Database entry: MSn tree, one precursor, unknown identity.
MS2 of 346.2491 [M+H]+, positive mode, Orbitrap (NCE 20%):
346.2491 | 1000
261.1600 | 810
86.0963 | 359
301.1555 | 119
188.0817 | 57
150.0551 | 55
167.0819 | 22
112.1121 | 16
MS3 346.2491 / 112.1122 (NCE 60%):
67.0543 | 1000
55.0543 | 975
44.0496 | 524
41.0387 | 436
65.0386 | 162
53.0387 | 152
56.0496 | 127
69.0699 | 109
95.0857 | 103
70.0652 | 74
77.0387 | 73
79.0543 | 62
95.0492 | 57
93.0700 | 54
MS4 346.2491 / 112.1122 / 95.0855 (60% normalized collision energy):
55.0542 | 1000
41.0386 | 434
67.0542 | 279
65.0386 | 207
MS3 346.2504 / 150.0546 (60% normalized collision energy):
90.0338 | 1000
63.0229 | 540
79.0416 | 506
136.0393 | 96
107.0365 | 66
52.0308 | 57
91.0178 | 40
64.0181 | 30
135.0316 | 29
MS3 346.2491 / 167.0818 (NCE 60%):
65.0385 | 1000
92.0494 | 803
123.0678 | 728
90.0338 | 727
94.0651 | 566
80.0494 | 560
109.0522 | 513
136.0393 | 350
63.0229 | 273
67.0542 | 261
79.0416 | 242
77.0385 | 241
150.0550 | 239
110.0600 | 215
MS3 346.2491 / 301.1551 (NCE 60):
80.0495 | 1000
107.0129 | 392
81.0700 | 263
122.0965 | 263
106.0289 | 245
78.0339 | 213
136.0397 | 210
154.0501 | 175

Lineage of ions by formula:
C20H32N3O2+, minus C13H18N2O2 gives C7H14N+, minus H3N gives C7H11+
C20H32N3O2+, minus C12H24N2 gives C8H8NO2+
C20H32N3O2+, minus C12H21N gives C8H11N2O2+
C20H32N3O2+, minus H13O2 gives C20H19N3+
Formula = C20H31N3O2
Smiles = COc1ccc(CC(=O)NCC2(N3CCCCC3)CCCCC2)nc1
